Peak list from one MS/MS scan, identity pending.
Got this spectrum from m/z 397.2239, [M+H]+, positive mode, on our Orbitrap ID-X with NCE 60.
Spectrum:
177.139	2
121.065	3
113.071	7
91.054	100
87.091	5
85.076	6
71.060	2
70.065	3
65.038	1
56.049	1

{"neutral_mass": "396.2161", "precursor_ion": "C22H29N4O3+", "fragments": "121.065 C8H9O+; 113.071 C5H9N2O+; 91.054 C7H7+; 87.091 C4H11N2+; 85.076 C4H9N2+; 70.065 C4H8N+", "diagnostic_ions": "91.054 = benzyl/tropylium", "formula": "C22H28N4O3", "rdbe": "11", "groups": "methoxy; urea; benzene ring; piperazine", "smiles": "COc1cccc(CNC(=O)N2CCN(C(=O)N(C)Cc3ccccc3)CC2)c1"}
